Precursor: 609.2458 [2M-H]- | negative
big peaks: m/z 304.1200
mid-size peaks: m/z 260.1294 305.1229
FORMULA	C16H19NO5
FRAGMENTS	304.1200 C16H18NO5-, 260.1294 C15H18NO3-
SMILES	CC1CN(C(=O)c2ccc3c(c2)CCOC3)CC(C(=O)O)O1
INSTRUMENT	Bruker timsTOF Pro 2
COLLISION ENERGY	40 eV
CCS	234.2
